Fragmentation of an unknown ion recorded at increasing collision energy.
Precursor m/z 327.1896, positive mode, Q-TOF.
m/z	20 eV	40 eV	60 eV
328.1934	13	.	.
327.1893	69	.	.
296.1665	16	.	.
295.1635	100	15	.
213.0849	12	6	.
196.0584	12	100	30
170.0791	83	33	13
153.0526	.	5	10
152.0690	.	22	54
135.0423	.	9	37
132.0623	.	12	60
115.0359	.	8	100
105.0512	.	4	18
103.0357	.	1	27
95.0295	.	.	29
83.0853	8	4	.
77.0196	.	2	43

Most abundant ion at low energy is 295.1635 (C13H22F3N2O2+); at high energy it is 115.0359 (C6H5F2+).
Adduct	[M+H]+
Fragments	295.1635 C13H22F3N2O2+; 213.0849 C7H12F3N2O2+; 196.0584 C7H9F3NO2+; 170.0791 C6H11F3NO+; 152.0690 C6H9F3N+; 135.0423 C6H6F3+; 132.0623 C6H8F2N+; 115.0359 C6H5F2+
Formula	C14H25F3N2O3
Smiles	COCCC(NC(=O)N1CCC(O)(C(F)(F)F)CC1)C(C)C
